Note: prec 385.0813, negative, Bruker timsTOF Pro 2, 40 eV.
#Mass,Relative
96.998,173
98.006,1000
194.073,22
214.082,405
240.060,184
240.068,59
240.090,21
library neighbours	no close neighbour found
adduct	[M+HCOO]-
candidate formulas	C14H17FN4OS2 (+0.9 ppm), C11H18FN2O7P (-1.4 ppm), C18H22Cl2S (+3.4 ppm), C9H19ClF2N2O7 (-5.3 ppm); 99 CHNOPSFCl formulas within 10 ppm
formula	C14H17FN4OS2
fragments	214.082 C9H13FN3S-, 98.006 C4H4NS-
groups	tertiary amine, urea, pyrrolidine, thiophene, thiazole
smiles	O=C(NCC1CC(F)CN1Cc1nccs1)Nc1ccsc1
